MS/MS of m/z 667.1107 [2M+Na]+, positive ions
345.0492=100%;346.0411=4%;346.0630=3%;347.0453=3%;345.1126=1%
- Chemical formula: C12H13F3N2O3S
- Assign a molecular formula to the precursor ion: C24H26F6N4NaO6S2+
- MS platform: Bruker timsTOF Pro 2
- Energy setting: 20 eV
- CCS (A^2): 222.9
